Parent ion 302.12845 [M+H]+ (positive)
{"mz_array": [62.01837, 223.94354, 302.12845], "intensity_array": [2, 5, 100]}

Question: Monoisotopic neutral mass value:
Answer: 301.1215
Question: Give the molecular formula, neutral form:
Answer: C19H15N3O
Question: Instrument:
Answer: Orbitrap ID-X
Question: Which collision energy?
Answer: NCE 20%
